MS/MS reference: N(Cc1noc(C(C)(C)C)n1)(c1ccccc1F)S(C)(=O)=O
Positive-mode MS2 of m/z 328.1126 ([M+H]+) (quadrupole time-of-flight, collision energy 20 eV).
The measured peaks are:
**abundant (>30%)** 249.128, 202.034
**less abundant (5-30%)** 124.056, 328.113
**low abundance (<5%)** 123.048, 192.057, 230.130
CCS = 167.8
